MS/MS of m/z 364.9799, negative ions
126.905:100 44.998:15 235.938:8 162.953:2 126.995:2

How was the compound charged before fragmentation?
[M+HCOO]-
Suggest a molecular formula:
C10H10FIN2O
What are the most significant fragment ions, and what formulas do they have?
235.938 C6H4FIN-, 126.905 I-
Translate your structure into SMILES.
C1CC1NC(=O)Nc1ccc(I)cc1F
Identified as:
1-Cyclopropyl-3-(2-fluoro-4-iodophenyl)urea
Which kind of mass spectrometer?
Orbitrap ID-X
Collision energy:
60% (normalized)
